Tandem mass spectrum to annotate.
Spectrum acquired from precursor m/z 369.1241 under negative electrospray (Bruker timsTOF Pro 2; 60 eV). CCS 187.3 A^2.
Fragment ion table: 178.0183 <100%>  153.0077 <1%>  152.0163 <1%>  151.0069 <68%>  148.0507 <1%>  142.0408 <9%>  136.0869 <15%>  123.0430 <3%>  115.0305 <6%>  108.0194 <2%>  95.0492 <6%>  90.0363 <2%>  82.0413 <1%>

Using [M-H]-, the arithmetic 369.1241 + 1.0073 gives 370.1314 Da for M.
Tolerance 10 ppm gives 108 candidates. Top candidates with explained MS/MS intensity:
C13H16F2N8O3 +0.1 ppm, 100%
C15H22N4O5S +0.8 ppm, 100%
C18H19ClN6O +1.3 ppm, 100%
C17H19N6O2P +1.8 ppm, 100%
The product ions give C18H19ClN6O and C13H16F2N8O3 the same support; formula: C18H19ClN6O (+1.3 ppm, RDBE 12).
Consistent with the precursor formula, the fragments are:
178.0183 C8H5ClN3-, loss of C10H13N3O
142.0408 C8H4N3-, loss of C10H14ClN3O
136.0869 C7H10N3-, loss of C11H8ClN3O
Bond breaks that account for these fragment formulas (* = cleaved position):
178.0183 *N(*)c1ncnc2cc(Cl)ccc12
Note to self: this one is CC(=O)Nc1c[nH]nc1C1CCCN(c2ncnc3cc(Cl)ccc23)C1, C18H19ClN6O.
